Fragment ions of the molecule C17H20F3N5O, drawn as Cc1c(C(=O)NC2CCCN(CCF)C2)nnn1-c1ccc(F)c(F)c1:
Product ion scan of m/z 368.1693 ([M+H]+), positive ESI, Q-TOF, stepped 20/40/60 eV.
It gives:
76.056 | 4 [C3H7FN+]; 102.072 | 27 [C5H9FN+]; 110.097 | 4 [C7H12N+]; 130.103 | 100 [C7H13FN+]; 154.047 | 4; 166.047 | 8; 194.042 | 10; 368.170 | 80 [C17H21F3N5O+]
CCS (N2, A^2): 189.5
